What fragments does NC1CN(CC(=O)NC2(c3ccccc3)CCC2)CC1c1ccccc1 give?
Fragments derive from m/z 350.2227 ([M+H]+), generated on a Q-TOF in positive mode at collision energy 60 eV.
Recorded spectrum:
Product m/z	77.0389	91.0549	103.0549	115.0552	116.0628	128.0625	129.0707	131.0863	132.0822	145.0885	146.0973	158.0970
Relative intensity	12	100	66	13	18	6	24	24	15	5	6	15
annotation	C6H5+	C7H7+	C8H7+	C9H7+	C9H8+	C10H8+	C10H9+	C10H11+	C9H10N+	C10H11N+	C10H12N+	C11H12N+
CCS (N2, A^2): 190.0
